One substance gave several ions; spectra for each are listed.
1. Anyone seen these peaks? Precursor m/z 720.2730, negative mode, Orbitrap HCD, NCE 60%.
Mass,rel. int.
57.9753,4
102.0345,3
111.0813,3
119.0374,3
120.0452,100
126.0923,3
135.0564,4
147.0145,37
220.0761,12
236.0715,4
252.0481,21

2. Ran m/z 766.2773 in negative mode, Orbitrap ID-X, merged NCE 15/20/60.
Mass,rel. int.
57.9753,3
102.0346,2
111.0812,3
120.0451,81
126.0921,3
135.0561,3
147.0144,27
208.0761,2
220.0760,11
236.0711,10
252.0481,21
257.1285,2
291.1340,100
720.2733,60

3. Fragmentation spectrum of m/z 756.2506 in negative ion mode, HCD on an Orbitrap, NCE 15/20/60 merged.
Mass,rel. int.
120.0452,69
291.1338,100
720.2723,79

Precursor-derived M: 721.2803 from 720.2730 as [M-H]-, 721.2791 from 766.2773 as [M+HCOO]-, 721.2812 from 756.2506 as [M+Cl]-.
Predicted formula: C41H43N3O7S. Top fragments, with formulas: from the [M-H]- precursor, 252.0481 C15H10NOS-; 236.0715 C15H10NO2-; 147.0145 C8H5NS-; 120.0452 C7H6NO-; 102.0345 C7H4N-. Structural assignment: O=C(CCCCCCC(=O)Nc1ccc(C2OC(CSc3nc(-c4ccccc4)c(-c4ccccc4)o3)CC(c3ccc(CO)cc3)O2)cc1)NO. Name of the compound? Tubacin.
